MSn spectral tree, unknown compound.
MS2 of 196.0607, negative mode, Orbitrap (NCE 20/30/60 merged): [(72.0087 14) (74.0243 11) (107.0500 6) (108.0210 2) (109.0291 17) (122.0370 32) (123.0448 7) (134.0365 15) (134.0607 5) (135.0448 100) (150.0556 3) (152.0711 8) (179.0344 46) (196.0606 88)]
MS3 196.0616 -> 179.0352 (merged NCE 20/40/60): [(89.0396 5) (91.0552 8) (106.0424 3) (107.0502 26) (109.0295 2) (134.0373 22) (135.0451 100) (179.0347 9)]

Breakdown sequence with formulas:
C9H10NO4- -(H3N)-> C9H7O4-
{"adduct": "[M-H]-", "formula": "C9H11NO4", "smiles": "NC(Cc1ccc(O)c(O)c1)C(=O)O", "name": "Dl-dopa", "main_family": "Fabaceae"}
